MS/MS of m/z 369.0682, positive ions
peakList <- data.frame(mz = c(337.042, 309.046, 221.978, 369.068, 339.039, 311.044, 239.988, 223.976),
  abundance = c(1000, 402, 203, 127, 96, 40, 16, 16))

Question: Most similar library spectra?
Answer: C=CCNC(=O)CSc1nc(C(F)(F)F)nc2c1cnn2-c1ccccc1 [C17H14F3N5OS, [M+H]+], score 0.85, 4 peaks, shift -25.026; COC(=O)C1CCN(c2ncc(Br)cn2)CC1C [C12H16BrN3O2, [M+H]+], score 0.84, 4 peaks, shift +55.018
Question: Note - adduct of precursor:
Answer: [M+H]+
Question: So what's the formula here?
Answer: C16H17ClN2O4S
Question: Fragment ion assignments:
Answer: 337.042 C15H14ClN2O3S+; 309.046 C14H14ClN2O2S+; 221.978 C10H5ClNOS+
Question: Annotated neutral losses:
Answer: CH4O (methanol) to 337.042
Question: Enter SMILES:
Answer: COCCN(CC(=O)OC)C(=O)c1csc(-c2ccc(Cl)cc2)n1
Question: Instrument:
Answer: Bruker timsTOF Pro 2
Question: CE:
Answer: 20 eV
Question: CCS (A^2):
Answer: 181.6
